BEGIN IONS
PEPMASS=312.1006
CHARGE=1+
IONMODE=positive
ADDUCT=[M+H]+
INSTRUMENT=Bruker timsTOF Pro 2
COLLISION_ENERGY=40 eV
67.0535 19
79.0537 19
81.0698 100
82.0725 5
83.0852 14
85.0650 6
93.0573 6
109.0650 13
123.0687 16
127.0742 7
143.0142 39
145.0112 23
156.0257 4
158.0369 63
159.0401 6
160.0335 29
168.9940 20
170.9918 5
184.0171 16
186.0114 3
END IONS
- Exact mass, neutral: 311.0924
- Empirical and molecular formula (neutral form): C15H18ClNO4
- Assign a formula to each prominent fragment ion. 158.0369 C7H9ClNO+, 143.0142 C9H3O2+, 81.0698 C6H9+, 79.0537 C6H7+, 67.0535 C5H7+
- Which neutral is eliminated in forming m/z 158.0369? C8H10O3
- Key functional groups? carboxylic acid; amide; methoxy; benzene ring; aryl chloride
- Output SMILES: COc1ccc(Cl)cc1NC(=O)CC1(C(=O)O)CCCC1
- Which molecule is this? 1-{[(5-chloro-2-methoxyphenyl)carbamoyl]methyl}cyclopentane-1-carboxylic acid
